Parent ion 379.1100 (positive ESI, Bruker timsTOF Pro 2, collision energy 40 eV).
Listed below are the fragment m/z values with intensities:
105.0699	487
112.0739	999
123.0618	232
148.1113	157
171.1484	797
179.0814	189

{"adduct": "[M+K]+", "neutral_mass": "340.1457", "precursor_ion": "C16H24KN2O4S+", "fragments": "148.1113 C10H14N+, 112.0739 C6H10NO+", "formula": "C16H24N2O4S", "rdbe": "6", "groups": "carboxylic acid; sulfonamide; benzene ring; piperidine", "smiles": "c1(C(C)(C)NS(=O)(=O)N2CCC(C(=O)O)CC2)cccc(C)c1"}
